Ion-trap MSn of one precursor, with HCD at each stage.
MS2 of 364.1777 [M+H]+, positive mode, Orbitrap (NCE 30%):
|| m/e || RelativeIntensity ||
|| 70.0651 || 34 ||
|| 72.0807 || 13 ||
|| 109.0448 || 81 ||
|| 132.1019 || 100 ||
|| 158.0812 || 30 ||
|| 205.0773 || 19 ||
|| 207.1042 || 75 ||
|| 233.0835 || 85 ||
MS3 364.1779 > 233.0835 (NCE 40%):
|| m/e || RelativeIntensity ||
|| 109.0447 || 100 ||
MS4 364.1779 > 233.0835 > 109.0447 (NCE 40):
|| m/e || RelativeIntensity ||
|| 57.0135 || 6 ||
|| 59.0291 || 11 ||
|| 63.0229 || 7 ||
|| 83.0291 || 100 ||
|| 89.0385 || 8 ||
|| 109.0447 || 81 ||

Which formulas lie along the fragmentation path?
C17H23FN5O3+ -(C6H13NO2)-> C11H10FN4O+ -(C4H4N4O)-> C7H6F+
Question: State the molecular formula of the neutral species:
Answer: C17H22FN5O3
Question: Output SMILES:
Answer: Cc1c(NC(=O)N2CC(C)OC(CO)C2)nnn1Cc1cccc(F)c1
